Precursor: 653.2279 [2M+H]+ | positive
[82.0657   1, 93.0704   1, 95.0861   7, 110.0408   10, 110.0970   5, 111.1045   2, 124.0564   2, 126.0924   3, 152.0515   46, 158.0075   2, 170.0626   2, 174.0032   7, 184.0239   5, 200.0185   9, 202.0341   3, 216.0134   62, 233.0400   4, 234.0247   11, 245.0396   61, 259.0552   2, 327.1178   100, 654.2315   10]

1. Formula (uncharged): C15H19FN2O3S
2. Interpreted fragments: 110.0970 C7H12N+; 95.0861 C7H11+
3. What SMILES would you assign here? CC(=O)Nc1cc(S(=O)(=O)NC2CC2C2CCC2)ccc1F
4. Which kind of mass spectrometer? Bruker timsTOF Pro 2
5. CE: 20/40/60 eV combined
6. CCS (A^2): 240.5
